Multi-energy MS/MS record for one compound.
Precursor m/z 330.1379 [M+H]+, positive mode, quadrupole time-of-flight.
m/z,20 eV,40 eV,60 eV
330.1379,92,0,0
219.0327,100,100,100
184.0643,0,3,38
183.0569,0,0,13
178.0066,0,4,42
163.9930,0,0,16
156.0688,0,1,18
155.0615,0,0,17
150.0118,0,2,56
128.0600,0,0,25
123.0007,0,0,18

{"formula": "C18H20ClN3O", "smiles": "c1ccc(-c2nn(C)cc2C(=O)N2CCCC3(CC3)C2)c(Cl)c1"}
